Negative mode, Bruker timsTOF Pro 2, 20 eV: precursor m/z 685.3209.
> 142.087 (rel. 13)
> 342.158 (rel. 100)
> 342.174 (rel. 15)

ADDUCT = [2M-H]-
FORMULA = C17H21N5O3
FRAGMENTS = 342.158 C17H20N5O3-; 142.087 C7H12NO2-
SMILES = O=C(Nc1cnn(Cc2cccnc2)c1)NC1CCC(C(=O)O)CC1
